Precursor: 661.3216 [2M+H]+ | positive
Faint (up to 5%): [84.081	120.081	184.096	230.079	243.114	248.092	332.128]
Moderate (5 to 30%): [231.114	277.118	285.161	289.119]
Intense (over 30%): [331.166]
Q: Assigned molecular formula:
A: C18H22N2O4
Q: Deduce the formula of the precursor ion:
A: C36H45N4O8+
Q: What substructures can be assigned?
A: carboxylic acid; amide; lactam; benzene ring
Q: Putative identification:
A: 2-{[1-(cyclopropylmethyl)-5-oxopyrrolidin-3-yl]formamido}-3-phenylpropanoic acid
Q: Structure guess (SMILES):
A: O=C(NC(Cc1ccccc1)C(=O)O)C1CC(=O)N(CC2CC2)C1
Q: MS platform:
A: Bruker timsTOF Pro 2
Q: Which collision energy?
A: 40 eV
Q: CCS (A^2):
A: 243.0
